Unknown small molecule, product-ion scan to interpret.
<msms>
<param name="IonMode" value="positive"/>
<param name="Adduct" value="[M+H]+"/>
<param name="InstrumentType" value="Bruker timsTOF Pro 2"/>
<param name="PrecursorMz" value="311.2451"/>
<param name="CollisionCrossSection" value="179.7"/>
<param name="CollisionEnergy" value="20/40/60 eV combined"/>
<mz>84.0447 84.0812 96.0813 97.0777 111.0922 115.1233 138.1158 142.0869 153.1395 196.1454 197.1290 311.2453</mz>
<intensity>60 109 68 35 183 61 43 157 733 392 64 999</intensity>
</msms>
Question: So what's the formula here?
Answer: C16H30N4O2
Question: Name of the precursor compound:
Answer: (2R,6S)-4-[3-(4-ethylpiperazin-1-yl)azetidine-1-carbonyl]-2,6-dimethylmorpholine
Question: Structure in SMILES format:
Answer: CCN1CCN(C2CN(C(=O)N3CC(C)OC(C)C3)C2)CC1
